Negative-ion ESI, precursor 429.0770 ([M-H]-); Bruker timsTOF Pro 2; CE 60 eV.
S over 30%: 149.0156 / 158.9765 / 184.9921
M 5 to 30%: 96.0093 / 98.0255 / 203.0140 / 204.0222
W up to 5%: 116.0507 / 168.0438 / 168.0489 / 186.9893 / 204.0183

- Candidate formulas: C22H20Cl2N2O3 (-1.9 ppm), C12H17ClF2N6O7 (+6.4 ppm), C14H15FN6O9 (-9.7 ppm); 317 CHNOPSFCl formulas within 10 ppm
- Composition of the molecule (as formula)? C22H20Cl2N2O3
- How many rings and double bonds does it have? 13
- What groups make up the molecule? ester, amide, methoxy, benzene ring, indole, aryl chloride
- Tentative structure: COC(=O)C(Cc1c[nH]c2ccccc12)NC(=O)C1CC1c1ccc(Cl)cc1Cl
